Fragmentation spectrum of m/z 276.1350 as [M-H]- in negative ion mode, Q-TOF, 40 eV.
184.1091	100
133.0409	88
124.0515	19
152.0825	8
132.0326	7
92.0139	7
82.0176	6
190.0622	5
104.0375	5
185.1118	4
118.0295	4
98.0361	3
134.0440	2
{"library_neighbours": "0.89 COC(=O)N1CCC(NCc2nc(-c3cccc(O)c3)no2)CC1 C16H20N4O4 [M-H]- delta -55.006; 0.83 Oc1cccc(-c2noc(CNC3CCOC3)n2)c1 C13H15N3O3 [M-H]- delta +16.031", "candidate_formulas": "C12H21F2N3S (-0.5 ppm), C14H19N3O3 (-1.3 ppm), C12H24NO4P (-7.3 ppm), C10H15N9O (+8.4 ppm); 11 CHNOPSFCl formulas within 10 ppm", "formula": "C14H19N3O3", "fragments": "190.0622 C9H8N3O2-; 184.1091 C8H14N3O2-; 152.0825 C7H10N3O-; 133.0409 C7H5N2O-; 132.0326 C7H4N2O-; 124.0515 C5H6N3O-; 82.0176 C3H2N2O-", "rdbe": "7", "groups": "phenol, methoxy, secondary amine, benzene ring", "smiles": "n1c(-c2cccc(O)c2)noc1CNC(CC)COC"}
